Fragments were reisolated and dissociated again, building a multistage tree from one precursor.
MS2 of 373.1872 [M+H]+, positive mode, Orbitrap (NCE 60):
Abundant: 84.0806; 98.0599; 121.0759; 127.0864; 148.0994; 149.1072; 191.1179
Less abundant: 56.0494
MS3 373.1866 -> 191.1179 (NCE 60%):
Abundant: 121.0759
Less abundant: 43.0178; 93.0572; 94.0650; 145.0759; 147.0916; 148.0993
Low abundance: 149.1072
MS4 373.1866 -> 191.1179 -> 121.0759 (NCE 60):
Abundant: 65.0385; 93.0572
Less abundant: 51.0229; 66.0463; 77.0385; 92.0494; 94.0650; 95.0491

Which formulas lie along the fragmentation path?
C19H25N4O4+ -(C8H10N2O3)-> C11H15N2O+ -(C4H6O)-> C7H9N2+
Formula: C19H24N4O4
Smiles: CCC1(C)NC(=O)N(CC(=O)Nc2ccc3c(c2)CCCN3C(C)=O)C1=O
